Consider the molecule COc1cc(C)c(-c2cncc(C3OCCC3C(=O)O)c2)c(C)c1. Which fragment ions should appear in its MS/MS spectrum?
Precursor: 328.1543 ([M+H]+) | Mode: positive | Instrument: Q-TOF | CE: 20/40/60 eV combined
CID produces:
large [>30%] at m/z 328.1553 [C19H22NO4+].
medium [5-30%] at m/z 284.1291 [C17H18NO3+] 285.1355 [C17H19NO3+] 212.1078 [C14H14NO+].
small [<5%] at m/z 198.0920 [C13H12NO+] 242.1183 [C15H16NO2+] 199.0989 240.1380 [C16H18NO+] 282.1492 [C18H20NO2+] 313.1318 [C18H19NO4+] 170.0963 [C12H12N+] 227.1301 214.1223 [C14H16NO+] 171.1039 252.1382 [C17H18NO+] 238.1229 [C16H16NO+].
